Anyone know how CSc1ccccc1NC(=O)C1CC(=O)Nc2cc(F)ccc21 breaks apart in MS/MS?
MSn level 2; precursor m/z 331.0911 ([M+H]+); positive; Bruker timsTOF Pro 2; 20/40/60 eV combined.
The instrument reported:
164.051 : 100% "C9H7FNO+"
146.041 : 69% "C9H5FN+"
140.053 : 13% "C7H10NS+"
109.045 : 6% "C7H6F+"
93.058 : 6%
126.034 : 6% "C9H4N+"
136.056 : 3% "C8H7FN+"
154.040 : 3%
